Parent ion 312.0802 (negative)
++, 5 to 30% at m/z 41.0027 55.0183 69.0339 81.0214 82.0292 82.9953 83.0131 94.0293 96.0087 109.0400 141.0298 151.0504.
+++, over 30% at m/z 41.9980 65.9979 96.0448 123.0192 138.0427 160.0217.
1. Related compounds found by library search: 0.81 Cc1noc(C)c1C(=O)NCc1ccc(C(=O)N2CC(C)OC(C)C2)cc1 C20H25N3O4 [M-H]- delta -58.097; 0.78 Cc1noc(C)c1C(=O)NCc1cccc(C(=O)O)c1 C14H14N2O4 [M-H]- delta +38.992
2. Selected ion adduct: [M-H]-
3. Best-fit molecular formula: C16H15N3O2S
4. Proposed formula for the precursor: C16H14N3O2S-
5. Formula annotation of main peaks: 160.0217 C9H6NS-, 138.0427 C6H6N2O2-, 123.0192 C5H3N2O2-, 96.0448 C5H6NO-, 41.9980 CNO-
6. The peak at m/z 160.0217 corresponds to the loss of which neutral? C7H8N2O2
7. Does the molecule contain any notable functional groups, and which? amide; pyridine; thiophene
8. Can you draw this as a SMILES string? Cc1noc(C)c1C(=O)NCc1ccnc(-c2cccs2)c1
9. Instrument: Orbitrap ID-X
10. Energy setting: 60% (normalized)
